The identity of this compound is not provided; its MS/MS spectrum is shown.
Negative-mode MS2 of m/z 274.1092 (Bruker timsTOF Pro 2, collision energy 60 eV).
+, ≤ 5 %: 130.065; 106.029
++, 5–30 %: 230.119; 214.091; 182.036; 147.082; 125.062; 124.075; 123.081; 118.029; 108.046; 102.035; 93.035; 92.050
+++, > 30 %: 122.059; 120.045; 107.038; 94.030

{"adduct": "[M-H]-", "precursor_ion": "C15H16NO4-", "formula": "C15H17NO4", "smiles": "O=C(O)C1c2ccoc2CCN1C(=O)C1CC2CC2C1"}
